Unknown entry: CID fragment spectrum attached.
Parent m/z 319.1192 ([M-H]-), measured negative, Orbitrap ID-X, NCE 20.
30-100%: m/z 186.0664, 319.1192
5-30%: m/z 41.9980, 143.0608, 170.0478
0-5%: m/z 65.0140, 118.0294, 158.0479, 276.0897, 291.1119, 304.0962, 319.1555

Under [M-H]-, neutral M equals 319.1192 + 1.0073 = 320.1265 Da.
Mass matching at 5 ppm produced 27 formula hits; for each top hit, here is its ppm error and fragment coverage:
C11H13FN10O +2.2 ppm, 97%
C18H16N4O2 -2.7 ppm, 99%
C9H18FN8O2P -3.0 ppm, 98%
Preferred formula C18H16N4O2 -- -2.7 ppm, RDBE 13, strongest fragment support.
Product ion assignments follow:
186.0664 C10H8N3O-, loss of C8H7NO
170.0478 C10H6N2O-, loss of C8H9N2O
143.0608 C9H7N2-, loss of C9H8N2O2
41.9980 CNO-, loss of C17H15N3O; cyanate
Annotation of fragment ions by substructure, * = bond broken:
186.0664 *NC(=O)c1cc(-c2ccccc2)n[nH]1
170.0478 *C(=O)c1cc(-c2ccccc2)n[nH]1
143.0608 *c1cc(-c2ccccc2)n[nH]1
Identified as 5-Phenyl-2H-pyrazole-3-carboxylic acid (4-methoxy-benzylidene)-hydrazide (C18H16N4O2); SMILES: COc1ccc(C=NNC(=O)c2cc(-c3ccccc3)n[nH]2)cc1
